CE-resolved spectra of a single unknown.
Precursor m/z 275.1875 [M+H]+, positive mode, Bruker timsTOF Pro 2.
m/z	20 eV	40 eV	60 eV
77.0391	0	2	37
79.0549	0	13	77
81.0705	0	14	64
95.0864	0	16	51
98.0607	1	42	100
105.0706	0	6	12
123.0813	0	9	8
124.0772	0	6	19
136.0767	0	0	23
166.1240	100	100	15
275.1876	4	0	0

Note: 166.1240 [C10H16NO+] is the top peak at low CE, replaced by 98.0607 [C5H8NO+] once the energy is high.
FORMULA	C15H22N4O
SMILES	O=C(NCCn1cnnc1C1CC1)C1CC12CCCC2
